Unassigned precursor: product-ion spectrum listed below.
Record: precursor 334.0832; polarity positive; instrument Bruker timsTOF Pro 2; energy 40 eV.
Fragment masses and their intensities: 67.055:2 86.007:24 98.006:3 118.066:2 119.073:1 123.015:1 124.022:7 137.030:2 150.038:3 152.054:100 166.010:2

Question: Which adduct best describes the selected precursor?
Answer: [M+H]+
Question: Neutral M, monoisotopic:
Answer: 333.0747
Question: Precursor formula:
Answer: C16H14F2N3OS+
Question: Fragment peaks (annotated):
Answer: 124.022 C6H6NS+
Question: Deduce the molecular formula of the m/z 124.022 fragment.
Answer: C6H6NS+
Question: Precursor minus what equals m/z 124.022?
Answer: C10H8F2N2O
Question: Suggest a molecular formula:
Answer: C16H13F2N3OS
Question: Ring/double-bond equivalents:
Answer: 11
Question: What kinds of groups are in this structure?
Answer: amide, nitrile, benzene ring, thiazole, aryl fluoride
Question: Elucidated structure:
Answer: N#Cc1cc(F)c(C(=O)NC2(c3nccs3)CCCC2)c(F)c1
